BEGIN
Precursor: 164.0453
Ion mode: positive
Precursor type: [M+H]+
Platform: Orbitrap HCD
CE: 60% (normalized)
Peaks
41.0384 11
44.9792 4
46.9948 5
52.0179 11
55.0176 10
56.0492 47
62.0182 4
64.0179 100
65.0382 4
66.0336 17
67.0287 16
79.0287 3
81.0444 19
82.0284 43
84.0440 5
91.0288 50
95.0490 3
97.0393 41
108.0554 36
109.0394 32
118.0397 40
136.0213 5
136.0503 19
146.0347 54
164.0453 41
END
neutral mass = 163.0382
candidate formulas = C7H5N3O2 (-0.9 ppm)
formula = C7H5N3O2
fragments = 146.0347 C7H4N3O+; 136.0503 C6H6N3O+; 118.0397 C6H4N3+
rdbe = 7
smiles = O=C(O)c1cnn2cccnc12
name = Pyrazolo[1,5-a]pyrimidine-3-carboxylic acid
